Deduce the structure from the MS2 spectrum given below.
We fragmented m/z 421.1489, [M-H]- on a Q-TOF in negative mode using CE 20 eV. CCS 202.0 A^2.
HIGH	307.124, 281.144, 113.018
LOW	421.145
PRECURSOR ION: C18H25N6O2S2-
FORMULA: C18H26N6O2S2
RDBE: 9
SMILES: Cc1csc(NC(=O)NCC2CCCC(CNC(=O)Nc3nc(C)cs3)C2)n1
